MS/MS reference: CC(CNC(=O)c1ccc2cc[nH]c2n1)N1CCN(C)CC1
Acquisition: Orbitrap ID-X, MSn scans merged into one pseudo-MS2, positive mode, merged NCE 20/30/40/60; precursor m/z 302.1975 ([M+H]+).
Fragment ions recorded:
strong (>30%): 302.198 [C16H24N5O+] 202.098 [C11H12N3O+] 163.050 135.055
medium (5-30%): 145.040 [C8H5N2O+] 117.045 [C7H5N2+]
weak (<5%): 144.055 [C8H6N3+] 141.139 [C8H17N2+] 90.034
